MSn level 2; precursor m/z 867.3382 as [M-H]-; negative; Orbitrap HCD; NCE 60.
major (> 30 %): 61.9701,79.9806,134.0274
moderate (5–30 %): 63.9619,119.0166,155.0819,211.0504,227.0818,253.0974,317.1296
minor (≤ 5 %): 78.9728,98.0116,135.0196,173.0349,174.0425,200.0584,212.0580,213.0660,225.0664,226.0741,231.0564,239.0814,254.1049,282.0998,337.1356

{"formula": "C40H52F4N6O9S", "fragments": "119.0166 C4H7O2S-; 79.9806 H2NO2S-; 78.9728 HNO2S-; 63.9619 O2S-; 61.9701 NOS-", "smiles": "CCC1C2CN(C(=O)C(C(C)(C)C)NC(=O)OC3CC3CCCCC(F)(F)c3nc4ccc(OC)cc4nc3O2)C1C(=O)NC1(C(=O)NS(=O)(=O)C2(C)CC2)CC1C(F)F", "name": "Voxilaprevir"}
